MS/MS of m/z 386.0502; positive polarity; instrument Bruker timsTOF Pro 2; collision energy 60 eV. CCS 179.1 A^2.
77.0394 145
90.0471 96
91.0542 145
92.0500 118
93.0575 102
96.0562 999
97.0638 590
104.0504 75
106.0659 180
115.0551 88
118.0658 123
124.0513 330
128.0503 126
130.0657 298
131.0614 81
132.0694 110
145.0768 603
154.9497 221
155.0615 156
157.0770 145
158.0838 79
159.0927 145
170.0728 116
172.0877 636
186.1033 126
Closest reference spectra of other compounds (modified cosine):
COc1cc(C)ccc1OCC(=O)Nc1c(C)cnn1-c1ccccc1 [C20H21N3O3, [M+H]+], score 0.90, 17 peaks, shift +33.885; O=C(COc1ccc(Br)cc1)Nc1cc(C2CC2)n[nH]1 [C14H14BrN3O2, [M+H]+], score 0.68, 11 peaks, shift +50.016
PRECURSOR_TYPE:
[M+H]+
Which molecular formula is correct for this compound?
C18H16BrN3O2
Substructure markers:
77.0394 = phenyl
What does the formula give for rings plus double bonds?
12
What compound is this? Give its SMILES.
Cc1cnn(-c2ccccc2)c1NC(=O)COc1ccc(Br)cc1
